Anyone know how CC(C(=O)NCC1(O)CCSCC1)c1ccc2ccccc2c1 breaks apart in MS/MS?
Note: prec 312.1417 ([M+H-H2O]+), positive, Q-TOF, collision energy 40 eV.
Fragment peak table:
155.086 (100, C12H11+), 113.042 (28, C6H9S+), 79.055 (14, C6H7+), 130.069 (8, C6H12NS+), 153.070 (6, C12H9+), 77.039 (6, C6H5+), 85.011 (5, C4H5S+), 154.077 (3, C12H10+), 129.071 (2, C10H9+)
